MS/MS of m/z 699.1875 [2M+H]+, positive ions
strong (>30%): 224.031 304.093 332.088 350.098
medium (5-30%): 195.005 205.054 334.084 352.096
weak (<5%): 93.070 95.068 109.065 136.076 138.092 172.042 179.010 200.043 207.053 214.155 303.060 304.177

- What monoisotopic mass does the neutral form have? 349.0908
- State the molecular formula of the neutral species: C13H17F2N3O4S
- Major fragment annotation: 109.065 C7H9O+
- Which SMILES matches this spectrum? O=C(O)C1CC12CCN(S(=O)(=O)c1cnn(CC(F)F)c1)CC2
- MS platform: Bruker timsTOF Pro 2
- Collision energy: 40 eV
- CCS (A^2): 246.1
